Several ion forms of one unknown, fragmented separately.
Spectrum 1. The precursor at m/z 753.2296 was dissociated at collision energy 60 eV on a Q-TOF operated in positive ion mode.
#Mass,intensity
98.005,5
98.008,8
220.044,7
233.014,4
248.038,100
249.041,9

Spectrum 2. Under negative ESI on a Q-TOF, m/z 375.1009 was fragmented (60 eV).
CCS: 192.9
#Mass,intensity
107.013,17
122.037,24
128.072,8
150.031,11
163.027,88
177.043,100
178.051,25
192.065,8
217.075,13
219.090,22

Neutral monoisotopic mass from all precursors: 376.1112 from 753.2296 as [2M+H]+, 376.1082 from 375.1009 as [M-H]-.
{"formula": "C18H20N2O5S", "fragments": "from the [2M+H]+ precursor, 248.038 C12H10NO3S+; 220.044 C11H10NO2S+; 98.005 C4H4NS+", "smiles": "COc1cc(C(=O)N2CCCC(C(=O)O)C2)ccc1OCc1cscn1"}
